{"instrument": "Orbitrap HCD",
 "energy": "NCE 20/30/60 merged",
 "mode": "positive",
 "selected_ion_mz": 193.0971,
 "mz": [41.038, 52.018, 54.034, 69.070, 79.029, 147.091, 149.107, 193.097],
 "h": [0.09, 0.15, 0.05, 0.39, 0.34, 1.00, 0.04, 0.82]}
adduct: [M+H]+
formula: C10H12N2O2
groups: carboxylic acid; pyrimidine
name: 2-cyclopentylpyrimidine-4-carboxylic acid
smiles: O=C(O)c1ccnc(C2CCCC2)n1
